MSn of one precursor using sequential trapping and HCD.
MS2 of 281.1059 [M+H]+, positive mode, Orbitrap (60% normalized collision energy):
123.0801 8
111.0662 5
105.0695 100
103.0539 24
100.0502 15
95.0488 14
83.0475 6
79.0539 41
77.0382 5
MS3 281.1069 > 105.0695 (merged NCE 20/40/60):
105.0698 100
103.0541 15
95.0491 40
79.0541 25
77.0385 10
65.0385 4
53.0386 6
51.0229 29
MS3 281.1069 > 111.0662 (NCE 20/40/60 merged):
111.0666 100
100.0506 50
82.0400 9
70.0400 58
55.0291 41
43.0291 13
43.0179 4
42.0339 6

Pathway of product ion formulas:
C12H17N4O2S+ -(C4H8N4O2S)-> C8H9+
C12H17N4O2S+ -(C8H10O2S)-> C4H7N4+
Provide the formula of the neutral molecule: C12H16N4O2S
Structure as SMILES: Cc1ccc(S(=O)(=O)N(C)Cc2ncn[nH]2)c(C)c1
